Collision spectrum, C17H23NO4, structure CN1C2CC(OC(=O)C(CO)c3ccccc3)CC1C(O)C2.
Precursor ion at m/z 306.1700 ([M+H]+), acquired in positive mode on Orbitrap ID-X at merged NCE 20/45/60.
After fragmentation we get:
43.018 3 C2H3O+
44.049 5 C2H6N+
58.065 11 C3H8N+
70.065 3 C4H8N+
79.054 10 C6H7+
81.070 7 C6H9+
82.065 8 C5H8N+
83.049 4 C5H7O+
84.081 3 C5H10N+
86.096 4 C5H12N+
91.054 18 C7H7+
94.065 4 C6H8N+
97.088 5 C6H11N+
103.054 10 C8H7+
109.065 3 C7H9O+
121.065 7 C8H9O+
122.096 17 C8H12N+
140.107 100 C8H14NO+
158.118 4 C8H16NO2+
306.170 91 C17H24NO4+
